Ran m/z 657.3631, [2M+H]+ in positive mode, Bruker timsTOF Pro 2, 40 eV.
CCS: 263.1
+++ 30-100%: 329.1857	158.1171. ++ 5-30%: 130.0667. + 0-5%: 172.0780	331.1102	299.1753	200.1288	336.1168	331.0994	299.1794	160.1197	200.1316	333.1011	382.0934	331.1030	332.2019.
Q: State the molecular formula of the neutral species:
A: C19H24N2O3
Q: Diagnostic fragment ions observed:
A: 130.0667 = indolylmethyl (quinolinium)
Q: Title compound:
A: ethyl 1-[3-(1H-indol-3-yl)propanoyl]piperidine-4-carboxylate
Q: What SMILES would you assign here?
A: CCOC(=O)C1CCN(C(=O)CCc2c[nH]c3ccccc23)CC1
